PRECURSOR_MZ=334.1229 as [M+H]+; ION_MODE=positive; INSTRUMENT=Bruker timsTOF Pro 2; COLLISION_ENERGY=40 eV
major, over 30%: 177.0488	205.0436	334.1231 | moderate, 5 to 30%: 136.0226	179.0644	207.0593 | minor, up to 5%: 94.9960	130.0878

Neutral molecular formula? C16H19N3O3S
Putative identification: 1-{2,4,5-trimethylthieno[2,3-d]pyrimidine-6-carbonyl}piperidine-4-carboxylic acid
Annotated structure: OC(=O)C1CCN(C(=O)c2sc3nc(C)nc(C)c3c2C)CC1
